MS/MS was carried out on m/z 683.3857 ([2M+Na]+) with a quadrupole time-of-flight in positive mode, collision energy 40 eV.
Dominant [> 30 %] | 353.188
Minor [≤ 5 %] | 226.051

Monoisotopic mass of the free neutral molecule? 330.1977
From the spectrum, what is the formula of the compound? C16H30N2O3S
What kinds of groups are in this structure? sulfone, urea, piperidine
Structural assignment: CC(C)C1CCN(C(=O)NCCS(=O)(=O)CC2CCC2)CC1
